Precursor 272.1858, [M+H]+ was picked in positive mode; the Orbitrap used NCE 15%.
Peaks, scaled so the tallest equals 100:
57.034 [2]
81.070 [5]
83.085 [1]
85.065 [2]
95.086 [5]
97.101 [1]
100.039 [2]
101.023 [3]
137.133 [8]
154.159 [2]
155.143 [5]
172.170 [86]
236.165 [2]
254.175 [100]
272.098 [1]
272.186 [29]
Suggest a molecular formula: C14H25NO4. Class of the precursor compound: Fatty amides. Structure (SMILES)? CCCCCCCC(=O)C(C)NC(=O)CCC(=O)O.
